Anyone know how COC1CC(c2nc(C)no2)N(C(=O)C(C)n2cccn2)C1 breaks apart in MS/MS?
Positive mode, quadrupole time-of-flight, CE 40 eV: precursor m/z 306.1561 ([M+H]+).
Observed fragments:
126.0919 8 C7H12NO+
100.0759 11 C5H10NO+
95.0606 100 C5H7N2+
94.0651 6 C6H8N+
83.0606 4 C4H7N2+
69.0449 3 C3H5N2+
68.0497 8 C4H6N+
Ion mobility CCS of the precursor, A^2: 166.9
